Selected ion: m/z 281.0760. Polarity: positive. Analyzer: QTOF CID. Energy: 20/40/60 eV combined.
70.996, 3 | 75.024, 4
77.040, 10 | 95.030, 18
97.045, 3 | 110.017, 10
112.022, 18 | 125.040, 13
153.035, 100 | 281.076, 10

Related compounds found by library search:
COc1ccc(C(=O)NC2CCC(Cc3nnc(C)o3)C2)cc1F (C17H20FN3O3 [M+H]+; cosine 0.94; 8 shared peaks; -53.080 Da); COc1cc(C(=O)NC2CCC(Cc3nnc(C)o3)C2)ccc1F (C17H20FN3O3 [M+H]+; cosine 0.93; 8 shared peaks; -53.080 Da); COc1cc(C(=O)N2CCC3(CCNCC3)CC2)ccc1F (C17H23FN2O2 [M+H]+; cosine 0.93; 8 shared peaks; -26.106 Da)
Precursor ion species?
[M+H]+
Which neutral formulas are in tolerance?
C15H17ClOS (-0.5 ppm), C5H15ClF2N6OS (+0.9 ppm), C13H13FN2O2S (+2.0 ppm), C11H18FO3PS (-4.0 ppm), C11H15F2O4P (+4.0 ppm); 43 CHNOPSFCl formulas within 10 ppm
Formula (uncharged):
C13H13FN2O2S
Determine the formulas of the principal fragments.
153.035 C8H6FO2+; 125.040 C7H6FO+; 110.017 C6H3FO+; 97.045 C6H6F+; 95.030 C6H4F+
Elucidated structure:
Cc1nc(CNC(=O)c2ccc(OC)c(F)c2)cs1
